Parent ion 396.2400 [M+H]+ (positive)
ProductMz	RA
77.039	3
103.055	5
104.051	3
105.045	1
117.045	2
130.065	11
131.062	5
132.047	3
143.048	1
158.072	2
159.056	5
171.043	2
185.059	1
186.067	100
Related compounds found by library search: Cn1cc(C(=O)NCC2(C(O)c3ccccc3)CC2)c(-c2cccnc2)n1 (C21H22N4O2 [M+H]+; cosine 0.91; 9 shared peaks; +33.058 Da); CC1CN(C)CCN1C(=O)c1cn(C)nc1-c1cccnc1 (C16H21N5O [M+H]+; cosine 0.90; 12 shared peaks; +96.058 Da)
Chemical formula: C22H29N5O2
Please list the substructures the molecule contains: amide, pyridine, piperidine, pyrazole
2D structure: N1(C(=O)C2CCN(C(=O)c3cn(C)nc3-c3ccncc3)CC2)CCCC(C)C1
MS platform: Bruker timsTOF Pro 2
CE: 60 eV
Collision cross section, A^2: 199.9
